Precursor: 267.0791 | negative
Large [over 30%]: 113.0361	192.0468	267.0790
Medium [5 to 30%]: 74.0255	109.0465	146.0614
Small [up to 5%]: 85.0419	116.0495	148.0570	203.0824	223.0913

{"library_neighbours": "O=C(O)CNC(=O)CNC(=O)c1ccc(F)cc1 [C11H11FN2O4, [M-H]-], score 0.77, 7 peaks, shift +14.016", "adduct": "[M-H]-", "formula": "C12H13FN2O4", "smiles": "Cc1ccc(F)c(C(=O)NCC(=O)NCC(=O)O)c1", "instrument": "Bruker timsTOF Pro 2", "collision_energy": "20 eV", "ccs": "162.2"}
